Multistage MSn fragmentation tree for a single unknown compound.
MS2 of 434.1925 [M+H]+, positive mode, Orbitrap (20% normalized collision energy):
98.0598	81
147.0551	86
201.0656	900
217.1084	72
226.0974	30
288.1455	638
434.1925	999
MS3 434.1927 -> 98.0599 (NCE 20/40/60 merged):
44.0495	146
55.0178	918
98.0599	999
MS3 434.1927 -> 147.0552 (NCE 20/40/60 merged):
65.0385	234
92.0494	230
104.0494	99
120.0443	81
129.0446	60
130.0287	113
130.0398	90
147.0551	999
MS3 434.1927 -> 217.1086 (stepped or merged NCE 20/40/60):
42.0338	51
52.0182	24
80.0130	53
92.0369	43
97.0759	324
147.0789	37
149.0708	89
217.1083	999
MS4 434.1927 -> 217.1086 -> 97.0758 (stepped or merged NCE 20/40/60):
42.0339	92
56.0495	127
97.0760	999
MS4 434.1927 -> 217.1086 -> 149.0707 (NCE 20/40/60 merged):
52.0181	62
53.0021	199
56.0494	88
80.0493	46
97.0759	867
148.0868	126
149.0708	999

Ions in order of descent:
C22H24N7O3+ -(C17H16N6O2)-> C5H8NO+
C22H24N7O3+ -(C14H17N5O2)-> C8H7N2O+
C22H24N7O3+ -(C11H11N3O2)-> C11H13N4O+ -(C6H4N2O)-> C5H9N2+
FORMULA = C22H23N7O3
SMILES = Cc1cc(C)n(-c2ccc(=O)n(CCNC(=O)CCn3cnc4ccccc4c3=O)n2)n1
